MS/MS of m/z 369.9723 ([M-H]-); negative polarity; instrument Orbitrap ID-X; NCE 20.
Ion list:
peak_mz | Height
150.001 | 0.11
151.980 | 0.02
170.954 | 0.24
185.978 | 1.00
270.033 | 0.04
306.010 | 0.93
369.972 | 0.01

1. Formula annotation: C13H10ClN3O4S2
2. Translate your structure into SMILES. CN1C(C(=O)Nc2ccccn2)=C(O)c2sc(Cl)cc2S1(=O)=O
3. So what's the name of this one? Lornoxicam
